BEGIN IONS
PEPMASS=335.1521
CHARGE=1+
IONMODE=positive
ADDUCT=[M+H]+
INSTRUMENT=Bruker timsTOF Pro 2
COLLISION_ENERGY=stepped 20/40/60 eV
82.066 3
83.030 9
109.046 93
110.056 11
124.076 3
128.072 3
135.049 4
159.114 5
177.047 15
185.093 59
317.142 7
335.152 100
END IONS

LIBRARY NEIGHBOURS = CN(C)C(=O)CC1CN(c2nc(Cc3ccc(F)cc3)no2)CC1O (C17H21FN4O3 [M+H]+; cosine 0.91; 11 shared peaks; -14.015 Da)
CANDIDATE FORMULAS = C11H22F4N4OS (-0.7 ppm), C16H19FN4O3 (+2.1 ppm), C10H24ClFN4O5 (+8.7 ppm); 55 CHNOPSFCl formulas within 10 ppm
FORMULA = C16H19FN4O3
FRAGMENTS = 317.142 C16H18FN4O2+, 177.047 C9H6FN2O+, 159.114 C7H15N2O2+, 109.046 C7H6F+
NEUTRAL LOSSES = H2O (water) to 317.142
DIAGNOSTIC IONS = 109.046 = fluorobenzyl
SMILES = CNC(=O)CC1CN(c2nc(Cc3ccc(F)cc3)no2)CC1O
